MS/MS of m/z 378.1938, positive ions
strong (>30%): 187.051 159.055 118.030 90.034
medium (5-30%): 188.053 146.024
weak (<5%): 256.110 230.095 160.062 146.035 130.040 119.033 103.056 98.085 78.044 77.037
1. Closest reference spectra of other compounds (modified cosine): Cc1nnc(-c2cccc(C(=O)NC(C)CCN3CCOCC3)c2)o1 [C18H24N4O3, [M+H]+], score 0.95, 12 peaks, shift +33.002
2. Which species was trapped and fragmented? [M+H]+
3. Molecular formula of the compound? C21H23N5O2
4. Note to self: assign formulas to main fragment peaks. 187.051 C10H7N2O2+; 159.055 C9H7N2O+; 118.030 C7H4NO+; 90.034 C6H4N+
5. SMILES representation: Cc1nnc(-c2cccc(C(=O)N3CCN(CCc4ccncc4)CC3)c2)o1
6. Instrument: Bruker timsTOF Pro 2
7. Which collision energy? 60 eV
8. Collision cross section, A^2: 183.8
